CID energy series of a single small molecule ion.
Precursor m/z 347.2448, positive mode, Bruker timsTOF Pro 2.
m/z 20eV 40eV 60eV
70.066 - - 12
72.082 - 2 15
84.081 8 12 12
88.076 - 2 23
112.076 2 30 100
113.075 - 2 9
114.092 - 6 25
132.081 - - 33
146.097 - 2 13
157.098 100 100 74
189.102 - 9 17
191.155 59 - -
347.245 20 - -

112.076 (C6H10NO+) becomes the base peak at high energy, while 157.098 (C7H13N2O2+) holds that role at low energy.
Note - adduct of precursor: [M+H]+. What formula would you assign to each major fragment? 191.155 C12H19N2+, 189.102 C11H13N2O+, 157.098 C7H13N2O2+, 146.097 C10H12N+, 132.081 C9H10N+, 114.092 C6H12NO+, 112.076 C6H10NO+, 88.076 C4H10NO+. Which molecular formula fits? C19H30N4O2. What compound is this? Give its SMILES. C(=O)(NCC1CN(C)CCO1)N1CCC(N(C)c2ccccc2)CC1.
